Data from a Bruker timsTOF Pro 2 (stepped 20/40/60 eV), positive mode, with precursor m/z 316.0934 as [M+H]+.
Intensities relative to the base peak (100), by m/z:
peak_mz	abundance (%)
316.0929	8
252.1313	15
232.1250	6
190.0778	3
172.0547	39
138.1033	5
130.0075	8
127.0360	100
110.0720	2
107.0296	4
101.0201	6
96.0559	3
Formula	C13H15F2N3O2S
Smiles	CC(C)c1cc(NS(=O)(=O)Cc2ccc(F)cc2F)[nH]n1
